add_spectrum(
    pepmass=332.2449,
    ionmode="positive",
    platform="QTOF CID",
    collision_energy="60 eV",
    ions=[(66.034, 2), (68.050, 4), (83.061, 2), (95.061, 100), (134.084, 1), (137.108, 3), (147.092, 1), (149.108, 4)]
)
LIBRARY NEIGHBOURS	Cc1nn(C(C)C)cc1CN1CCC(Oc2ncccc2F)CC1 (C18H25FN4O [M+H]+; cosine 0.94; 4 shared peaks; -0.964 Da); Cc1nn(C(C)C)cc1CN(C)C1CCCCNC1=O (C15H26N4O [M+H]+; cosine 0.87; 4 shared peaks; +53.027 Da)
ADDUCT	[M+H]+
FORMULA	C18H29N5O
FRAGMENTS	149.108 C9H13N2+; 137.108 C8H13N2+; 95.061 C5H7N2+
RDBE	7
GROUPS	secondary amine; imidazole; pyrazole
SMILES	c1c(CNC(c2nccn2C)C2CCOCC2)c(C)nn1C(C)C
